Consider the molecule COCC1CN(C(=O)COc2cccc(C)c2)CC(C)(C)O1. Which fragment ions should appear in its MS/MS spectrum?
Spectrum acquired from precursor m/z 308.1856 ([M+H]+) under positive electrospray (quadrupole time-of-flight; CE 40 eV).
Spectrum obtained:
mid-size peaks (5 to 30%)	93.0708,98.0973,108.0814,110.0608,110.0973,112.0768,114.0921,127.0995,128.1074,138.0919,144.1026,156.1024,168.1026,170.1177,172.1338,186.1128
big peaks (over 30%)	84.0818,91.0551,121.0654,154.0870
CCS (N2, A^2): 179.9
